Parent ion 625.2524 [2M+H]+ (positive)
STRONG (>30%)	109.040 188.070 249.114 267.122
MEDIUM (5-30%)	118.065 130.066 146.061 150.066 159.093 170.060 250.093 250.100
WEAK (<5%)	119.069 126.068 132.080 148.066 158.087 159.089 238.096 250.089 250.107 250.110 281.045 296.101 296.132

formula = C16H16N4O3
fragments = 250.100 C15H12N3O+, 159.093 C10H11N2+, 130.066 C9H8N+, 126.068 C5H8N3O+
smiles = OC(=O)C(Cc1c[nH]c2ccccc12)NC(=O)c1cc(C)[nH]n1
name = 3-(1H-indol-3-yl)-2-[(5-methyl-1H-pyrazol-3-yl)formamido]propanoic acid
instrument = Bruker timsTOF Pro 2
collision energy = 60 eV
ccs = 235.4
